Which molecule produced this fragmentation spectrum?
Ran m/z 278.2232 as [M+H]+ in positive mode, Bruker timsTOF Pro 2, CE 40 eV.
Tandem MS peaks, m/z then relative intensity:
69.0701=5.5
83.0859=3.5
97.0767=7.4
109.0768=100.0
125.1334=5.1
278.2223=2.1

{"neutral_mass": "277.2154", "precursor_ion": "C16H28N3O+", "fragments": "125.1334 C9H17+; 109.0768 C6H9N2+; 97.0767 C5H9N2+; 83.0859 C6H11+; 69.0701 C5H9+", "formula": "C16H27N3O", "rdbe": "5", "groups": "amide, pyrazole", "smiles": "C(=O)(NCc1cc(C)nn1C)C1(C)CCC(C)C1(C)C", "name": "(1R,3S)-N-[(1,3-dimethyl-1H-pyrazol-5-yl)methyl]-1,2,2,3-tetramethylcyclopentane-1-carboxamide"}
